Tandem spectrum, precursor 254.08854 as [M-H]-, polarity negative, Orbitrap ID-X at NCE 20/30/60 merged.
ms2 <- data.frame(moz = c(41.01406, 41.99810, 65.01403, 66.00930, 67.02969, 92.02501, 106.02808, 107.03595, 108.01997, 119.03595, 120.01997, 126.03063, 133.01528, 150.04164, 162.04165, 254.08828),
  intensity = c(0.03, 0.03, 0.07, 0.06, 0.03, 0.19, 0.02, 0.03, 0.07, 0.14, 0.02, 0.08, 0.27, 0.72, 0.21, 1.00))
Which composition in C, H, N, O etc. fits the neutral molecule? C9H13N5O4. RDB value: 6. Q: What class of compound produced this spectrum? Organoheterocyclic compounds > Imidazopyrimidines > Purines and purine derivatives. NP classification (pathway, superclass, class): Alkaloids > Pseudoalkaloids > pteridine alkaloids. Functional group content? alcohol, imidazole, pyrimidine. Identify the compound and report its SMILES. Nc1nc(=O)c2ncn(COC(CO)CO)c2[nH]1. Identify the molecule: Ganciclovir. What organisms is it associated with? Homo sapiens, Acremonium persicinum.
